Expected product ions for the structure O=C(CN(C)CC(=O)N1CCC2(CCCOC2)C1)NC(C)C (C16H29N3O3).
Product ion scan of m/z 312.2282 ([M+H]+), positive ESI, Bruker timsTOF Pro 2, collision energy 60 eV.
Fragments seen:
72.081 ... 36 C4H10N+ / 77.039 ... 6 C6H5+ / 81.071 ... 4 C6H9+ / 83.086 ... 16 C6H11+ / 91.055 ... 4 C7H7+ / 93.070 ... 17 C7H9+ / 94.066 ... 3 C6H8N+ / 96.081 ... 3 C6H10N+ / 100.076 ... 7 C5H10NO+ / 110.097 ... 2 C7H12N+ / 111.081 ... 100 C7H11O+ / 140.108 ... 3 C8H14NO+ / 143.119 ... 6 C7H15N2O+ / 154.123 ... 39 C9H16NO+
CCS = 183.1
